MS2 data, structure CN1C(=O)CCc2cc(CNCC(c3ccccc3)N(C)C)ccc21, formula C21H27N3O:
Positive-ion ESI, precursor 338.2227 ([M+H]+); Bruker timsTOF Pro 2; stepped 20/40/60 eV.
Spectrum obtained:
strong (>30%): 174.092 [C11H12NO+]
medium (5-30%): 146.097 [C10H12N+] 293.166 [C19H21N2O+] 264.139 [C18H18NO+]
weak (<5%): 130.066 [C9H8N+] 145.089 [C10H11N+] 148.113 [C10H14N+] 131.073 [C9H9N+] 144.082 [C10H10N+]
CCS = 185.2
